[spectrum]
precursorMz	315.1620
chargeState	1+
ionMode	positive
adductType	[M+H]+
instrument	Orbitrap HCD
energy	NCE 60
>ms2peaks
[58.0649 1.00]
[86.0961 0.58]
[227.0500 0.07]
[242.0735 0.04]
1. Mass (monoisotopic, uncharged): 314.1550
2. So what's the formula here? C19H23ClN2
3. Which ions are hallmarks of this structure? 58.0649 = dimethyliminium
4. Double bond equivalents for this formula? 9
5. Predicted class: Organoheterocyclic compounds > Benzazepines > Dibenzazepines
6. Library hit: clomipramine
7. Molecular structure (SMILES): C(CCN1c2ccccc2CCc2ccc(Cl)cc21)N(C)C
